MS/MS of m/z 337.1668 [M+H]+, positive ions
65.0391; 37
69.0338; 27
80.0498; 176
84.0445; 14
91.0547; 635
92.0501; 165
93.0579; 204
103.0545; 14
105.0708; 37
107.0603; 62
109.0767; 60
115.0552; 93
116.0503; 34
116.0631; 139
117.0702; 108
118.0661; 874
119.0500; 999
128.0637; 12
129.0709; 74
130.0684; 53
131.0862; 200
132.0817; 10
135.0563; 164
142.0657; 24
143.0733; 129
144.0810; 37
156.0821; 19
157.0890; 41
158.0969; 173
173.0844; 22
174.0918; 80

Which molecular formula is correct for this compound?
C19H20N4O2
Precursor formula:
C19H21N4O2+
Calc. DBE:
12
Which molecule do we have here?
3-{2-[2-(4-methylphenyl)-1,3-oxazol-4-yl]ethyl}-1-[(pyridin-4-yl)methyl]urea
Putative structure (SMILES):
n1ccc(CNC(=O)NCCc2coc(-c3ccc(C)cc3)n2)cc1
MS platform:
Bruker timsTOF Pro 2
CE:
60 eV
CCS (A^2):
179.3
